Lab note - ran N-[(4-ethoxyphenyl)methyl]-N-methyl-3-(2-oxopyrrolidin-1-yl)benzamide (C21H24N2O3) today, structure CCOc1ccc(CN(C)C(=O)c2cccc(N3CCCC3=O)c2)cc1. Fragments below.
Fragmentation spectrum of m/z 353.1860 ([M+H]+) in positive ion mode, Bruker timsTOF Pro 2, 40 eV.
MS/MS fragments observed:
77.039 (32, C6H5+), 107.050 (999, C7H7O+), 135.081 (320, C9H11O+), 160.076 (27, C10H10NO+), 188.072 (89, C11H10NO2+)
